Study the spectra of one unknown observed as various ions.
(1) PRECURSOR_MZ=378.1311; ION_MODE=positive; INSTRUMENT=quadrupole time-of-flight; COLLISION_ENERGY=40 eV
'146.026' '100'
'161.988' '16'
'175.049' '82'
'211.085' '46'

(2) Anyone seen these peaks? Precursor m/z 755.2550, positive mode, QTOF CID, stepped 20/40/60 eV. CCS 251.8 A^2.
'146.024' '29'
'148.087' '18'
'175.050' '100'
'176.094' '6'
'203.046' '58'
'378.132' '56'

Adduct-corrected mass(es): 377.1238 from 378.1311 as [M+H]+; 377.1239 from 755.2550 as [2M+H]+.
formula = C18H15N7O3
fragments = from the [M+H]+ precursor, 175.049 C9H7N2O2+
smiles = O=C(Cn1c(=O)[nH]c2ccccc2c1=O)Nc1ccc(C)c(-n2cnnn2)c1
